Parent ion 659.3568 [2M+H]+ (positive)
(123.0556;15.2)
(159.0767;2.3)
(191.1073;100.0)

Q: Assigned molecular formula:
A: C18H23N3O3
Q: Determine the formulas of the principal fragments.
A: 191.1073 C12H15O2+, 123.0556 C6H7N2O+
Q: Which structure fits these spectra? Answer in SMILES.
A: C=CCc1cc(CNC(=O)c2cnn(C)c2C)cc(OC)c1OC
Q: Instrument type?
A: Bruker timsTOF Pro 2
Q: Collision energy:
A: 60 eV
Q: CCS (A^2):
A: 252.5
